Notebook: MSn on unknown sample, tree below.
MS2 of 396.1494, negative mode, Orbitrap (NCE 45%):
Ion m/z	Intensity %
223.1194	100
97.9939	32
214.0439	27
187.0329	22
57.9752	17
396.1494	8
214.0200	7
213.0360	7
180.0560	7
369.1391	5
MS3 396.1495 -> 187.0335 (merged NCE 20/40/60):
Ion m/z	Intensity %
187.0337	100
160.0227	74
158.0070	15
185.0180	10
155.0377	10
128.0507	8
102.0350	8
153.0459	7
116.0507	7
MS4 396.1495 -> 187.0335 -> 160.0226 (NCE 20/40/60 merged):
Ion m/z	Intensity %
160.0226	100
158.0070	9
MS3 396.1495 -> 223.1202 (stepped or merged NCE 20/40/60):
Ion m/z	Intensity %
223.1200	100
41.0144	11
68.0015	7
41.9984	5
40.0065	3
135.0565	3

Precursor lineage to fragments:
C20H22N5O2S- -(C10H15N3O2)-> C10H7N2S- -(CHN)-> C9H6NS-
- Selected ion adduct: [M-H]-
- State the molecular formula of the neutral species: C20H23N5O2S
- Structure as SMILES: CN(C)C(=O)N1CCC(C(=O)Nc2ncc(Cc3ccc(C#N)cc3)s2)CC1
